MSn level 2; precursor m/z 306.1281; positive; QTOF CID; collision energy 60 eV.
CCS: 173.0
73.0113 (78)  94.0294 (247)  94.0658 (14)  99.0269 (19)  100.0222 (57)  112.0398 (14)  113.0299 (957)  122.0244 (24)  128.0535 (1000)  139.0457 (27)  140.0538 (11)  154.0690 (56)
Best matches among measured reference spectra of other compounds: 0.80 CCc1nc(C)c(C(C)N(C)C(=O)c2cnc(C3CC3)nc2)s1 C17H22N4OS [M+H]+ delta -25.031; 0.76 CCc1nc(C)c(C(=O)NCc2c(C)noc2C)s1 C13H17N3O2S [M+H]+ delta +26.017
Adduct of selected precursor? [M+H]+
Formulas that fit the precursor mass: C15H19N3O2S (+3.4 ppm), C8H22ClFN5O2P (+8.0 ppm), C8H20FN3O8 (-8.6 ppm); 42 CHNOPSFCl formulas within 10 ppm
Elemental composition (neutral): C15H19N3O2S
Proposed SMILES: CCc1nc(C)c(C(C)N(C)C(=O)c2ncccc2O)s1
